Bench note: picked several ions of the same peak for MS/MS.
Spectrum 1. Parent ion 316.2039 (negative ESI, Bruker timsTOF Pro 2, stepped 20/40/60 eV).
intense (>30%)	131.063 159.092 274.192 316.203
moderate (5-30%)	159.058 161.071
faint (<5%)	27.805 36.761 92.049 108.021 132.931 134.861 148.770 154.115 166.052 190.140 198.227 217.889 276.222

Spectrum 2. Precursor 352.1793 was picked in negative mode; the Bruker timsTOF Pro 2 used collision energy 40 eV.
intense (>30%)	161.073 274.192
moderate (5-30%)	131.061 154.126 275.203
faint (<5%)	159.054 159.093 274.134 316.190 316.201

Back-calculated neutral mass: 317.2112 from 316.2039 as [M-H]-, 317.2099 from 352.1793 as [M+Cl]-.
FORMULA	C18H27N3O2
FRAGMENTS	from the [M+Cl]- precursor, 316.201 C18H26N3O2-, 274.192 C16H24N3O-, 161.073 C9H9N2O-, 159.093 C10H11N2-, 131.061 C8H7N2-
SMILES	CC(=O)Nc1ccc(C)cc1NCC(=O)NC1CCC(C)CC1
